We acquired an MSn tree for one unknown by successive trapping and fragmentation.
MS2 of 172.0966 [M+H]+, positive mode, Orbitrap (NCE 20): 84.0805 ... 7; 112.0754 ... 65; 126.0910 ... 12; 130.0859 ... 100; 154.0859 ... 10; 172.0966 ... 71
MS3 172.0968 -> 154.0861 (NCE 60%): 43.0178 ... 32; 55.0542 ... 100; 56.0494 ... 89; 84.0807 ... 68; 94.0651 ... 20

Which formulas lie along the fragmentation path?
C8H14NO3+ -(H2O)-> C8H12NO2+
1. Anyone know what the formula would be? C8H13NO3
2. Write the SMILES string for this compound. CC(=O)N1CCC(C(=O)O)CC1
